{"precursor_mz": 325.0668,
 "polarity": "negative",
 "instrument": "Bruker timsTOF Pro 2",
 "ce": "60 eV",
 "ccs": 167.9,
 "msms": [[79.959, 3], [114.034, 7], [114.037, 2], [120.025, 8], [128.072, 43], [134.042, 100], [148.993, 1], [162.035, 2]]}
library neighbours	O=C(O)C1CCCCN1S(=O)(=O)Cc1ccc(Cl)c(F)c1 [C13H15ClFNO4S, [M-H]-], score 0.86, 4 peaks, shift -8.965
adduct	[M-H]-
neutral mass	326.0737
candidate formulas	C14H15FN2O4S (+1.3 ppm), C17H12ClFN4 (+1.9 ppm), C16H17Cl2FN2 (-3.7 ppm), C19H15ClO3 (+9.5 ppm); 83 CHNOPSFCl formulas within 10 ppm
formula	C14H15FN2O4S
fragments	134.042 C8H5FN-; 128.072 C6H10NO2-; 120.025 C7H3FN-
groups	carboxylic acid, nitrile, sulfonamide, benzene ring, piperidine, aryl fluoride
smiles	C(#N)c1cc(F)ccc1CS(=O)(=O)N1CCCCC1C(=O)O
